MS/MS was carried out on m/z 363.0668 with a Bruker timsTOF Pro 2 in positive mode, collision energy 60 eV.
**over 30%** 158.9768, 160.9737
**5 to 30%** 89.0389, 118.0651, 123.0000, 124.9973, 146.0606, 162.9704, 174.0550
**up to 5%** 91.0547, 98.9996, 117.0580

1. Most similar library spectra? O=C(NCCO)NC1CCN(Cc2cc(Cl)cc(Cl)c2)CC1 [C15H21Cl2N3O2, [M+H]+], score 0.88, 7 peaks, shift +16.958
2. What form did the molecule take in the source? [M+H]+
3. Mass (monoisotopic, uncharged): 362.0589
4. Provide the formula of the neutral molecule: C18H16Cl2N2O2
5. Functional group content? amide; lactam; benzene ring; aryl chloride
6. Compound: N-[(2,4-dichlorophenyl)methyl]-N-methyl-2-oxo-1,2,3,4-tetrahydroquinoline-6-carboxamide
7. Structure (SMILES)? CN(Cc1ccc(Cl)cc1Cl)C(=O)c1ccc2c(c1)CCC(=O)N2
